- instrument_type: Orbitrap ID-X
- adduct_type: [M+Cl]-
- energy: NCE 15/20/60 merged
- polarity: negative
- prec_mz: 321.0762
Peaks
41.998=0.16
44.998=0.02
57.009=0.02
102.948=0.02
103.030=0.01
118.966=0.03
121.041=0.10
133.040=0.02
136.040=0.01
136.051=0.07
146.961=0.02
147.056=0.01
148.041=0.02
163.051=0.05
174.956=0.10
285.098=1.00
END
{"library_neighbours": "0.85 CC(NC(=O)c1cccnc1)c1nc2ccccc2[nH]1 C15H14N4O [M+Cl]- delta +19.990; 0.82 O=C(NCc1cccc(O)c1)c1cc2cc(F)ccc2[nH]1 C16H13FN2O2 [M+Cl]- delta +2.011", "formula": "C14H14N4O3", "neutral_losses": "ClH (hydrogen chloride) to 285.098", "rdbe": "10", "groups": "amide; alcohol; pyridine", "smiles": "Cc1ncc(CO)c(C=NNC(=O)c2ccncc2)c1O", "name": "Pyridoxal isonicotinoyl hydrazone"}
